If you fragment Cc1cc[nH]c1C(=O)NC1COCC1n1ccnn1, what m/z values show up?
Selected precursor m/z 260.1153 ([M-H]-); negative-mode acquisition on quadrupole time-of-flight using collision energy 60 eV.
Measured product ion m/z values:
masses = { 68.0258, 80.0514, 81.0449, 93.0356, 93.0451, 95.0617, 105.0458, 107.0614, 108.0303, 109.0411, 123.0585, 125.0702, 125.0816 };
heights = { 100, 50, 23, 2, 9, 35, 31, 10, 3, 10, 2, 28, 4 };
Collision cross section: 158.5
